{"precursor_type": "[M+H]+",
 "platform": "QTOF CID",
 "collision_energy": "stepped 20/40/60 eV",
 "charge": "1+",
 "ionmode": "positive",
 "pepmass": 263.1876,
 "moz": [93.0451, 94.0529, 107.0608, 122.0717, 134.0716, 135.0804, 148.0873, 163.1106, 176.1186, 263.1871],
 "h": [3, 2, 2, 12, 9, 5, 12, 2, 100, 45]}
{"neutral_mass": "262.1794", "fragments": "176.1186 C10H14N3+; 148.0873 C8H10N3+; 135.0804 C9H11O+; 134.0716 C7H8N3+; 122.0717 C6H8N3+; 93.0451 C5H5N2+", "formula": "C14H22N4O", "rdbe": "6", "name": "4-{[1-(6-methylpyrimidin-4-yl)pyrrolidin-2-yl]methyl}morpholine", "smiles": "Cc1cc(N2CCCC2CN2CCOCC2)ncn1"}
